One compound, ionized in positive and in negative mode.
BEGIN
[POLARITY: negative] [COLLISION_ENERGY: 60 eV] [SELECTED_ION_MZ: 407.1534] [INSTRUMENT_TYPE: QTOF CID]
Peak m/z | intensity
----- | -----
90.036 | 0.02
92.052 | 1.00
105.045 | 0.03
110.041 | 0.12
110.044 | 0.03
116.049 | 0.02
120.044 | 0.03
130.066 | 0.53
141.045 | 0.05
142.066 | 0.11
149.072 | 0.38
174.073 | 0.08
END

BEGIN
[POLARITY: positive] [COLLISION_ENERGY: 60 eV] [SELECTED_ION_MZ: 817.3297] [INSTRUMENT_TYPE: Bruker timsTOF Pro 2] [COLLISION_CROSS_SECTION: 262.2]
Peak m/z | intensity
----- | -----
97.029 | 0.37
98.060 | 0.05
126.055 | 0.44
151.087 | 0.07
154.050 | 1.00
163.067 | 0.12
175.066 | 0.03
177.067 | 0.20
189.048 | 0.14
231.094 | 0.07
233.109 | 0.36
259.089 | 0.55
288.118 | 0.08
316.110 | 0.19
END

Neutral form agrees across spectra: 408.1607 from 407.1534 as [M-H]-, 408.1612 from 817.3297 as [2M+H]+.
Assigned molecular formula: C22H21FN4O3. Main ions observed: from the [2M+H]+ precursor, 163.067 C9H8FN2+; 154.050 C7H8NO3+; 126.055 C6H8NO2+; 98.060 C5H8NO+; 97.029 C5H5O2+. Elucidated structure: N(CC(=O)Nc1ccccc1)C(=O)C1CCOC1c1cnn(-c2ccccc2F)c1.
